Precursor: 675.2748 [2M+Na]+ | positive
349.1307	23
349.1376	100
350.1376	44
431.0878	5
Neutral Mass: 326.1442
Formula: C16H20F2N2O3
Instrument: Bruker timsTOF Pro 2
Collision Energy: 20 eV
Ccs: 236.9
